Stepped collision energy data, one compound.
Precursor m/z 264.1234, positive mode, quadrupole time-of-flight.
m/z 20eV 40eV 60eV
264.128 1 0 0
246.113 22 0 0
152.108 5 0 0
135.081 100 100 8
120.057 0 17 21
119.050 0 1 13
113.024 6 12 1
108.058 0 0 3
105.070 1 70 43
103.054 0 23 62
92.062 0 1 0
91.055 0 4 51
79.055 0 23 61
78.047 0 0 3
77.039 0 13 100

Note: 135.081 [C9H11O+] is the top peak at low CE, replaced by 77.039 [C6H5+] once the energy is high.
1. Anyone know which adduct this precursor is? [M+H]+
2. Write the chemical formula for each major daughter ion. 246.113 C14H16NO3+; 135.081 C9H11O+; 120.057 C8H8O+; 119.050 C8H7O+; 113.024 C5H5O3+; 105.070 C8H9+; 103.054 C8H7+; 91.055 C7H7+
3. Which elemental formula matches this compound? C14H17NO4
4. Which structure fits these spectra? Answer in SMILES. COc1ccc(CCNC(=O)C2CC2C(=O)O)cc1
